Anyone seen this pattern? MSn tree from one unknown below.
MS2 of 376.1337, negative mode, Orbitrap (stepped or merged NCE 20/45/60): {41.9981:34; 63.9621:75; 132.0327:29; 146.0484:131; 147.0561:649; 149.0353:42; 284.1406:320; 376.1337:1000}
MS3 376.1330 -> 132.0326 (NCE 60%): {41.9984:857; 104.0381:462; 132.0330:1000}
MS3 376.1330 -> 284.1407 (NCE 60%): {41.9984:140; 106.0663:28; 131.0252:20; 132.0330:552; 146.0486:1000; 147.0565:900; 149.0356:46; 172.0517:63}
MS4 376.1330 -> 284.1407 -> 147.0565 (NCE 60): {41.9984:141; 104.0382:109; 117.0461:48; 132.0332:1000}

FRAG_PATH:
C18H22N3O4S- -(C11H18NO3S)-> C7H4N2O-
C18H22N3O4S- -(C2H4O2S)-> C16H18N3O2- -(C8H11NO)-> C8H7N2O-
{"adduct": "[M-H]-", "formula": "C18H23N3O4S", "smiles": "Cn1c(=O)[nH]c2ccc(C(=O)N3CCS(=O)(=O)C4(CCCCC4)C3)cc21", "name": "4-(3-methyl-2-oxo-2,3-dihydro-1H-1,3-benzodiazole-5-carbonyl)-1lambda6-thia-4-azaspiro[5.5]undecane-1,1-dione"}
